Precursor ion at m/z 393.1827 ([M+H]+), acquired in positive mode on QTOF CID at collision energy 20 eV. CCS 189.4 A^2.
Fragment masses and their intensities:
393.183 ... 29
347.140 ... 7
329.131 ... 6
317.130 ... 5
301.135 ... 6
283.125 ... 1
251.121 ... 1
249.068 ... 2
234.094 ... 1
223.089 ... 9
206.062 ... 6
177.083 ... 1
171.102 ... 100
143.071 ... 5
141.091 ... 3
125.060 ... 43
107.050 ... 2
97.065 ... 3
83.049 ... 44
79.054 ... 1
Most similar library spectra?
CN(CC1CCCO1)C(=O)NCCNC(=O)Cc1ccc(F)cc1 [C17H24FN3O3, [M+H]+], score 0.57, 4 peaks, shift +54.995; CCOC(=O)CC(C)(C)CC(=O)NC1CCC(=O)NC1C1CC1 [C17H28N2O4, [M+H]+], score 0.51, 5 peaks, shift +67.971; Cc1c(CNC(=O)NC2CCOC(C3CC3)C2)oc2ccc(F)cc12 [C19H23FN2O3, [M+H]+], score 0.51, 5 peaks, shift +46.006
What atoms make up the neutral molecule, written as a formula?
C20H25FN2O5
What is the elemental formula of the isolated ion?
C20H26FN2O5+
Identify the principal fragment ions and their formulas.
347.140 C18H20FN2O4+, 329.131 C18H18FN2O3+, 301.135 C17H18FN2O2+, 223.089 C11H12FN2O2+, 206.062 C11H9FNO2+, 171.102 C9H15O3+, 125.060 C7H9O2+, 83.049 C5H7O+
Give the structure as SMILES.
CCOC1COCCC1CC(=O)NC(Cc1c[nH]c2cc(F)ccc12)C(=O)O
